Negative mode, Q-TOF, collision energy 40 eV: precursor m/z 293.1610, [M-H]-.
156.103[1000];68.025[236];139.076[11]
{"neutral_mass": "294.1692", "formula": "C14H22N4O3", "fragments": "156.103 C8H14NO2-; 68.025 C2H2N3-", "name": "2-[4-(1H-1,2,4-triazol-1-yl)butanamido]cycloheptane-1-carboxylic acid", "smiles": "O=C(CCCn1cncn1)NC1CCCCCC1C(=O)O"}
